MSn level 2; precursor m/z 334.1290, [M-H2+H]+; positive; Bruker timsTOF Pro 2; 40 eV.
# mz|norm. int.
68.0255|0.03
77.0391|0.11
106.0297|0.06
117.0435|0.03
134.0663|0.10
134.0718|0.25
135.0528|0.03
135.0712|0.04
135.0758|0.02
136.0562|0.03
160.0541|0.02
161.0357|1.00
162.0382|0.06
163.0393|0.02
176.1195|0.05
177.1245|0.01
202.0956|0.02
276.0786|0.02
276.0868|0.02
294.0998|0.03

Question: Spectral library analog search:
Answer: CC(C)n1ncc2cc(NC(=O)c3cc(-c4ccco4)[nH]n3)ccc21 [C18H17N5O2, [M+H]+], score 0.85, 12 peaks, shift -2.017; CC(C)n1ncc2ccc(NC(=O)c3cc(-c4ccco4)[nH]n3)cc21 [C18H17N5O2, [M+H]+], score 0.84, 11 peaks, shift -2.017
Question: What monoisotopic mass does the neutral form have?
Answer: 335.1382
Question: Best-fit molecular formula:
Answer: C18H17N5O2
Question: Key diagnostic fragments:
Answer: 77.0391 = phenyl
Question: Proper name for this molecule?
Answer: 5-(furan-2-yl)-N-[2-(propan-2-yl)-2H-indazol-6-yl]-1H-pyrazole-3-carboxamide
Question: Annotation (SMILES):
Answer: CC(C)n1cc2ccc(NC(=O)c3cc(-c4ccco4)[nH]n3)cc2n1
